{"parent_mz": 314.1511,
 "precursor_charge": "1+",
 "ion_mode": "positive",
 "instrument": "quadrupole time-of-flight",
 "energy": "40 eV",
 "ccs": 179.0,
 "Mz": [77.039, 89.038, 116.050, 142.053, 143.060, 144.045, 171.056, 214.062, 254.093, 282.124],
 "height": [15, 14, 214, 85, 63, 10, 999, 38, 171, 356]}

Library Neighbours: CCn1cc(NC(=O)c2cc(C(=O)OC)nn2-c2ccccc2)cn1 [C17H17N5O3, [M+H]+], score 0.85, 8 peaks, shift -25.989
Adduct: [M+H]+
Neutral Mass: 313.1426
Candidate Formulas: C14H20FN3O4 (+0.1 ppm), C14H26ClF2NS (-1.4 ppm), C17H19N3O3 (+3.8 ppm), C17H19F4N (-4.9 ppm); 34 CHNOPSFCl formulas within 10 ppm
Formula: C17H19N3O3
Precursor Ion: C17H20N3O3+
Neutral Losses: CH4O (methanol) to 282.124
Smiles: COC(=O)c1cc(C(=O)NCC2CCC2)n(-c2ccccc2)n1
